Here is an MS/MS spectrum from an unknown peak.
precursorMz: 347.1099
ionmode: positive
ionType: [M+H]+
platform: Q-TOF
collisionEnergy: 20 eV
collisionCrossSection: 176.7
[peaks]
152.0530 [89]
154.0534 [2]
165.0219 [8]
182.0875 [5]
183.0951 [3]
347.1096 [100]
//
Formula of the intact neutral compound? C14H22N2O4S2
Deduced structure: COC(=O)C(C)CS(=O)(=O)N(C)C1CCCc2nc(C)sc21
